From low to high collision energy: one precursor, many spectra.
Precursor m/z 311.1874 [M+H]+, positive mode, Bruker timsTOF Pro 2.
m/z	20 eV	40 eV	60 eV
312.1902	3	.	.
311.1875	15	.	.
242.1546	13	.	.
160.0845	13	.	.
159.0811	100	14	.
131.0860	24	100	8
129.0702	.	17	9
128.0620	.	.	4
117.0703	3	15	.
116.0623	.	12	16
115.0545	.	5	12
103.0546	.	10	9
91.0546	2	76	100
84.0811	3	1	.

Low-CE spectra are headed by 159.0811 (C11H11O+); high-CE spectra are headed by 91.0546 (C7H7+).
Fragment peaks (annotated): 242.1546 C16H20NO+; 159.0811 C11H11O+; 131.0860 C10H11+; 129.0702 C10H9+; 117.0703 C9H9+; 116.0623 C9H8+; 115.0545 C9H7+; 103.0546 C8H7+
Best-fit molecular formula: C18H22N4O
Structural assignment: O=C(N1CCC(n2ccnn2)CC1)C1(Cc2ccccc2)CC1
Compound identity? 1-(1-benzylcyclopropanecarbonyl)-4-(1H-1,2,3-triazol-1-yl)piperidine
